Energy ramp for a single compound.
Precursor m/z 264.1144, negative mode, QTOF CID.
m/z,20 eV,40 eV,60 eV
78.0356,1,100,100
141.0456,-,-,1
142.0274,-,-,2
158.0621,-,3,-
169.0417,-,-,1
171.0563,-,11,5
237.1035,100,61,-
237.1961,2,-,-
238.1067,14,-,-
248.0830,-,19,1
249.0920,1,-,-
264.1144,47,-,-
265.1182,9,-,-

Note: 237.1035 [C15H13N2O-] is the top peak at low CE, replaced by 78.0356 [C5H4N-] once the energy is high.
- What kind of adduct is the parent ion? [M-H]-
- What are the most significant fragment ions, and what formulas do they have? 248.0830 C15H10N3O-, 237.1035 C15H13N2O-, 171.0563 C10H7N2O-, 78.0356 C5H4N-
- Which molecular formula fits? C16H15N3O
- Assigned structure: CC(C)(C#N)c1ccc(NC(=O)c2ccncc2)cc1
- What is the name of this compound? N-[4-(1-cyano-1-methylethyl)phenyl]pyridine-4-carboxamide
